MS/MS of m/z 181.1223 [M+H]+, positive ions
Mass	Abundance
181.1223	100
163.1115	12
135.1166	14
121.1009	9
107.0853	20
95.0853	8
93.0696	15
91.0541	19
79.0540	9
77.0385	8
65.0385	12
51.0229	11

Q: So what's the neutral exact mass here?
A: 180.1150
Q: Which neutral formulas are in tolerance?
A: C11H16O2 (0.0 ppm), C6H17ClN4 (+4.7 ppm)
Q: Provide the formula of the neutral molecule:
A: C11H16O2
Q: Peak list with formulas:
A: 107.0853 C8H11+, 93.0696 C7H9+, 91.0541 C7H7+
Q: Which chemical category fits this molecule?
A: Organoheterocyclic compounds > Benzofurans
Q: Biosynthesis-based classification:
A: Terpenoids > Apocarotenoids
Q: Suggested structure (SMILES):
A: C1CCC2(C)OC(=O)C=C2C1(C)C
Q: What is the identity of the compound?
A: Dihydroactinidiolide
Q: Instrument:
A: Orbitrap ID-X, MSn scans merged into one pseudo-MS2
Q: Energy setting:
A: NCE 20/40/45/60 merged
